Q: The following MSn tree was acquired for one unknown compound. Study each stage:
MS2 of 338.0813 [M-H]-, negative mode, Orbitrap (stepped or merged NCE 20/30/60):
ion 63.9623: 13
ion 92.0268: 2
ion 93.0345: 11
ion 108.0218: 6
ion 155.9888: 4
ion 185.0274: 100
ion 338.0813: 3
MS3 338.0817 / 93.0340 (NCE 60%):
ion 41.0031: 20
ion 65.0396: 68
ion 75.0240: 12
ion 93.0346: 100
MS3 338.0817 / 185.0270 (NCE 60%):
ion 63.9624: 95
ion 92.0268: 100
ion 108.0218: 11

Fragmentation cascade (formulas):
C14H16N3O5S-, minus C8H11N3O4S gives C6H5O-
C14H16N3O5S-, minus C6H7N3O2 gives C8H9O3S-
formula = C14H17N3O5S
smiles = CCOc1ccc(S(=O)(=O)NC(C(=O)O)c2cnn(C)c2)cc1
